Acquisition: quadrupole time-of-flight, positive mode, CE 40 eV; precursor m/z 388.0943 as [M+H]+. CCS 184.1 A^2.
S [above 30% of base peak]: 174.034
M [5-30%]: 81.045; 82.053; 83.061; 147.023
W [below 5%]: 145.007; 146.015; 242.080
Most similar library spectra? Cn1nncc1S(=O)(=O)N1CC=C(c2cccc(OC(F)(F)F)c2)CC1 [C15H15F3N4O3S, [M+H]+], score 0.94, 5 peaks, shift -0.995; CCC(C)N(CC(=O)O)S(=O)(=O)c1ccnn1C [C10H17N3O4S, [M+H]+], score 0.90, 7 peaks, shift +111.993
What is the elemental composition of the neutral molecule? C16H16F3N3O3S
What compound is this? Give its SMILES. Cn1nccc1S(=O)(=O)N1CC=C(c2cccc(OC(F)(F)F)c2)CC1
Compound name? 1-[(1-methyl-1H-pyrazol-5-yl)sulfonyl]-4-[3-(trifluoromethoxy)phenyl]-1,2,3,6-tetrahydropyridine
